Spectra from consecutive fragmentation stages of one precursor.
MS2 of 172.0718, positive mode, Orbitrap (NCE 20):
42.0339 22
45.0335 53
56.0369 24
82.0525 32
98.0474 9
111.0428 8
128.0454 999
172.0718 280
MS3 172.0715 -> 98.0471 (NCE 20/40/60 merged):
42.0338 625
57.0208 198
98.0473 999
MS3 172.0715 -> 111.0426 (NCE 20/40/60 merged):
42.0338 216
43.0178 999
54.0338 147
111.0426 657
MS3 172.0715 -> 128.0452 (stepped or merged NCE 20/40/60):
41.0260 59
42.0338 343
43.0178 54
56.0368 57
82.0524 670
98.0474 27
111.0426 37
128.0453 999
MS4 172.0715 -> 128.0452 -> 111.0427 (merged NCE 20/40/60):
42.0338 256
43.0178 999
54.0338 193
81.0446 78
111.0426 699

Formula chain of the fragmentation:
C6H10N3O3+ -(C2H5O2)-> C4H5N3O+
C6H10N3O3+ -(C2H4O)-> C4H6N3O2+ -(HO)-> C4H5N3O+
Which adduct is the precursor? [M+H]+. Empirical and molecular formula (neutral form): C6H9N3O3. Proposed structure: Cc1ncc([N+](=O)[O-])n1CCO. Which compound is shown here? metronidazole.
